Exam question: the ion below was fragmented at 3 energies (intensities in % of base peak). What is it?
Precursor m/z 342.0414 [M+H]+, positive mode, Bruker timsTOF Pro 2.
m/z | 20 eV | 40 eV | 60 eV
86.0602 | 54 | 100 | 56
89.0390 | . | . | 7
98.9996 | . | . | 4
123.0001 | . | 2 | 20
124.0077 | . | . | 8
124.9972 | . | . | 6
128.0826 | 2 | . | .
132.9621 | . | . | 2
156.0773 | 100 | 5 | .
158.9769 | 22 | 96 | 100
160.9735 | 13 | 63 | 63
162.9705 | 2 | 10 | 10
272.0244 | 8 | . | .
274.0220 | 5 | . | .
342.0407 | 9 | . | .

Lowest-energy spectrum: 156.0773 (C6H10N3O2+) on top. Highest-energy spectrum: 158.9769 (C7H5Cl2+) on top.
Question: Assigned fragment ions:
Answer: 158.9769 C7H5Cl2+; 156.0773 C6H10N3O2+; 123.0001 C7H4Cl+; 86.0602 C4H8NO+
Question: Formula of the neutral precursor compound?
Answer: C14H13Cl2N3O3
Question: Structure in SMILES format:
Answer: O=C(Cc1ccc(Cl)cc1Cl)N1CCOCC1c1ncon1
